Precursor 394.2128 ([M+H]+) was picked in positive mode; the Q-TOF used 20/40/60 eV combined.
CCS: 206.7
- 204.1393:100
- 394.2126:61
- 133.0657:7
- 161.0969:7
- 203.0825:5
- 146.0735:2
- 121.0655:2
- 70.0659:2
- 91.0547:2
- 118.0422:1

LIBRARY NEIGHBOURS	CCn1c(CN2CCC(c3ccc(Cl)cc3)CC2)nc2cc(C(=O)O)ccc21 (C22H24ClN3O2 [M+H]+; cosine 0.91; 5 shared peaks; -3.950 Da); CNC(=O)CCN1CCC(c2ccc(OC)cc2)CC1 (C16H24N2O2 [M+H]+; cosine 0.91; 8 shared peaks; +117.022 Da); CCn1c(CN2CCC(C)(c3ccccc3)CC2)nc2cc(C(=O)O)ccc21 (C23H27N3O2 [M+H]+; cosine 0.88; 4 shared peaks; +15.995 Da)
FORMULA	C23H27N3O3
GROUPS	carboxylic acid, methoxy, tertiary amine, benzene ring, piperidine, imidazole
SMILES	CCn1c(CN2CCC(c3cccc(OC)c3)CC2)nc2cc(C(=O)O)ccc21
NAME	1-ethyl-2-{[4-(3-methoxyphenyl)piperidin-1-yl]methyl}-1H-1,3-benzodiazole-5-carboxylic acid
